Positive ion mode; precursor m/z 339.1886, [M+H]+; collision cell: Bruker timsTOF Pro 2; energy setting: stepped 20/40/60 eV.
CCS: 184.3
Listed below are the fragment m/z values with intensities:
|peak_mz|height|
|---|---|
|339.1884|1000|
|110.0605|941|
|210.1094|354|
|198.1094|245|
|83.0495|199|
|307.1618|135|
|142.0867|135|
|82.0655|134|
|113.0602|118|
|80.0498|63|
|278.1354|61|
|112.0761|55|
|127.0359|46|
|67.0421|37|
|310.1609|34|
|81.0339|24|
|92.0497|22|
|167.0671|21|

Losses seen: CH4O (methanol) to 307.1618. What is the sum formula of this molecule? C18H24F2N2O2. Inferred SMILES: COCC1(C(=O)N2CCC(c3cccc(F)c3F)CC2)CCNC1.
